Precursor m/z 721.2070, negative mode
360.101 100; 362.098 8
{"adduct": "[2M-H]-", "neutral_mass": "361.1081", "formula": "C19H20ClNO4", "precursor_ion": "C38H39Cl2N2O8-", "fragments": "360.101 C19H19ClNO4-", "instrument": "Bruker timsTOF Pro 2", "collision_energy": "20 eV", "ccs": "258.8"}
